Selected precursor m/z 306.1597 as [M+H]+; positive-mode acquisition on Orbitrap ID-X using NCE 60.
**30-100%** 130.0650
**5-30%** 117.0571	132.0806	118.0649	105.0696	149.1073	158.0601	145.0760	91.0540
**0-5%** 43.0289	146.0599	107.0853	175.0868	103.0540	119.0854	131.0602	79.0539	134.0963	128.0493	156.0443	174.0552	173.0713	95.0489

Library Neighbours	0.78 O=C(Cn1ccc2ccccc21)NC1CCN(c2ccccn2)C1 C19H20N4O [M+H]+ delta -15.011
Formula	C19H19N3O
Precursor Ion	C19H20N3O+
Smiles	Cc1ccc(C=NNC(=O)Cc2c[nH]c3ccccc23)c(C)c1
